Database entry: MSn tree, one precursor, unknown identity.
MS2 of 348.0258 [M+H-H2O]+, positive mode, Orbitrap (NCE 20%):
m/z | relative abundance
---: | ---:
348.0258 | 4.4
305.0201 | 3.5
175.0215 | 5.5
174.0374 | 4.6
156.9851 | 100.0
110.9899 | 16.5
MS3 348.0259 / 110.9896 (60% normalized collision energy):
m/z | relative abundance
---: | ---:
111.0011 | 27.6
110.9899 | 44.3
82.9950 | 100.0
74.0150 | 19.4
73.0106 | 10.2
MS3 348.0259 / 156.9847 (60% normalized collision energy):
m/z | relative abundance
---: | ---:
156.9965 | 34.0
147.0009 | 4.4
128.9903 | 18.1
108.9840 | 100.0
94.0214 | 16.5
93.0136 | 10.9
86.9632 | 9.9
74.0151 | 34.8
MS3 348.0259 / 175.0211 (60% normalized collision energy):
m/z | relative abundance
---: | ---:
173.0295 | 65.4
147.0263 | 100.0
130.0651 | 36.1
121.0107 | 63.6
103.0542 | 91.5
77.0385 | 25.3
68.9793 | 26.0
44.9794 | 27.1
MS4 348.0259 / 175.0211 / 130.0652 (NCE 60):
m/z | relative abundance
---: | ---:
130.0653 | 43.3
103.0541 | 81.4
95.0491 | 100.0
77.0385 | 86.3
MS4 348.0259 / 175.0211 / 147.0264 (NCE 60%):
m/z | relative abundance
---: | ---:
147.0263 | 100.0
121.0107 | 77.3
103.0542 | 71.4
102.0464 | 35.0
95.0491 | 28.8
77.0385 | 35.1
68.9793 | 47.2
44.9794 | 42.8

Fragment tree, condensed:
C17H12ClFNO2S+, minus C10H9NOS gives C7H3ClFO+
C17H12ClFNO2S+, minus C7H5ClFNO gives C10H7OS+, minus CO gives C9H7S+
1. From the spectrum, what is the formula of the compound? C17H13ClFNO3S
2. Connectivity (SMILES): O=C(NCC(O)c1ccc(-c2ccsc2)o1)c1c(F)cccc1Cl
